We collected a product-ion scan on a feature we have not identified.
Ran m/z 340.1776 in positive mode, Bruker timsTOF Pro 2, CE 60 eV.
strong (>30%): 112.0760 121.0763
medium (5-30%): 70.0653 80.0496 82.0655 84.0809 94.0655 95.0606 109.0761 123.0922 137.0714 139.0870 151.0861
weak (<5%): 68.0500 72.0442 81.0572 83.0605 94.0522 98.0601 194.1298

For [M+H]+ the neutral molecule weighs 340.1776 - 1.0073 = 339.1703.
There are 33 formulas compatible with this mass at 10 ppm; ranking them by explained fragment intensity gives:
C18H21N5O2 +2.4 ppm, 100%
C13H22ClN9 +4.9 ppm, 100%
C13H19F2N9 -8.3 ppm, 100%
Equal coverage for C18H21N5O2 and C13H22ClN9 in the MS/MS; the formula we report is C18H21N5O2 (+2.4 ppm, RDBE 11).
Major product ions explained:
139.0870 C7H11N2O+, loss of C11H11N3O
121.0763 C7H9N2+, loss of C11H13N3O2
112.0760 C6H10NO+, loss of C12H12N4O
109.0761 C6H9N2+, loss of C12H13N3O2
95.0606 C5H7N2+, loss of C13H15N3O2
Which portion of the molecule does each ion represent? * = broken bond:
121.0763 *CC(*)Cn1cc(C)cn1
112.0760 *CC1CN(C*)CCO1
109.0761 *C(*)Cn1cc(C)cn1
95.0606 *Cn1cc(C)cn1
Hence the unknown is c1nn(CC2CN(Cc3nnc(-c4ccccc4)o3)CCO2)cc1C, corresponding to C18H21N5O2.
